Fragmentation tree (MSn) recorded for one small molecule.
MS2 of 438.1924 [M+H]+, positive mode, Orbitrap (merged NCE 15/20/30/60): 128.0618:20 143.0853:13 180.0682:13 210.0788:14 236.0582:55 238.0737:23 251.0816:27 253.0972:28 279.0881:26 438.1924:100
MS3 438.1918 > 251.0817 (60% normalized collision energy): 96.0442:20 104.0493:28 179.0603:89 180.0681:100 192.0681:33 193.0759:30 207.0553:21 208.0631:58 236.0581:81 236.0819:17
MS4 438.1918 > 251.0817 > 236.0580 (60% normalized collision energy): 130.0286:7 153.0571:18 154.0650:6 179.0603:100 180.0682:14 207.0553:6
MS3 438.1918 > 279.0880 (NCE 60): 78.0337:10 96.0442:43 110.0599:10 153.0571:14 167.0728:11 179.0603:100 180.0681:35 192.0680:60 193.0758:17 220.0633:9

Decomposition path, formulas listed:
C26H24N5O2+ -(C11H13N)-> C15H11N4O2+
Assigned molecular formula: C26H23N5O2
Top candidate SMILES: COc1ccccc1-n1nnc(C(=O)N2CC=C(c3ccccc3)CC2)c1-c1ccccn1
